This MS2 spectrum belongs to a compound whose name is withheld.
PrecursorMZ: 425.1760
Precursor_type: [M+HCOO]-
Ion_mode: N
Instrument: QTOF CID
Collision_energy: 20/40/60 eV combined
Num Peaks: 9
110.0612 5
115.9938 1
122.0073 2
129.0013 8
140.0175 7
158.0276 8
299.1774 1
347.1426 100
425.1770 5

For [M+HCOO]- the neutral molecule weighs 425.1760 - 44.9982 = 380.1778.
78 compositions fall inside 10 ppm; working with C19H28N2O4S (+2.2 ppm; RDBE 7).
MS2 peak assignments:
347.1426 C18H23N2O3S-, loss of C2H6O3
158.0276 C6H8NO2S-, loss of C14H21NO4
140.0175 C6H6NOS-, loss of C14H23NO5
129.0013 C5H5O2S-, loss of C15H24N2O4
110.0612 C6H8NO-, loss of C14H21NO5S
Everything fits CCC(CCc1ccccc1)NC(=O)N1CC2C(OC)CS(=O)(=O)C2C1, a C19H28N2O4S molecule.
